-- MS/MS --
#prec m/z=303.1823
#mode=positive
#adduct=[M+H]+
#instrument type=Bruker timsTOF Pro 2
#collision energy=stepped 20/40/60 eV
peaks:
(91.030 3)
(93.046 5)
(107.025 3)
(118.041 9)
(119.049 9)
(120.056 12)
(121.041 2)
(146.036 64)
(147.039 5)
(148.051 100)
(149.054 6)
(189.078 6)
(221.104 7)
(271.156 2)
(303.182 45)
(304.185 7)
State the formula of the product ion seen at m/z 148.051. C7H6N3O+
The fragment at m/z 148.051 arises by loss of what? C9H17NO
Elemental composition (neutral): C16H22N4O2
Index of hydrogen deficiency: 8
Proposed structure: O(C)CCN(C(=O)c1cnn2ccncc12)C1CCC(C)C1
Compound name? N-(2-methoxyethyl)-N-(3-methylcyclopentyl)pyrazolo[1,5-a]pyrazine-3-carboxamide
